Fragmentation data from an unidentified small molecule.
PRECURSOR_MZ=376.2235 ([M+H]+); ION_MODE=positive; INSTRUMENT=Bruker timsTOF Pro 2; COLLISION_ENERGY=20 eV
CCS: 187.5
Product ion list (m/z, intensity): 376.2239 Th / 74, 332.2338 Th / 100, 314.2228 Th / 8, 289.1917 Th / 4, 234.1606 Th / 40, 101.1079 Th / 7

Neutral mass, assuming [M+H]+: 376.2235 - 1.0073 = 375.2162 Da.
Got 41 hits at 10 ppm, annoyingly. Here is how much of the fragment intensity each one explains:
C13H29N9O2S -0.7 ppm, 95%
C11H31FN7O4P +0.8 ppm, 100%
C20H29N3O4 +1.1 ppm, 100%
C10H27F2N9O4 +2.2 ppm, 100%
C14H30N7O3P +3.9 ppm, 100%
Tie-break: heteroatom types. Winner C20H29N3O4 (+1.1 ppm, RDBE 8); runner-up C10H27F2N9O4 needs more element kinds.
How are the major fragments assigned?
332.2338 C19H30N3O2+, loss of carbon dioxide (CO2)
314.2228 C19H28N3O+, loss of CH2O3
289.1917 C17H25N2O2+, loss of C3H5NO2
234.1606 C13H20N3O+, loss of C7H10O3
101.1079 C5H13N2+, loss of C15H17NO4
On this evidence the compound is 3,3-dimethyl-2-({3-[2-(4-methylpiperazin-1-yl)-2-oxoethyl]phenyl}carbamoyl)butanoic acid (C20H29N3O4), SMILES C(=O)(Cc1cccc(NC(=O)C(C(=O)O)C(C)(C)C)c1)N1CCN(C)CC1.
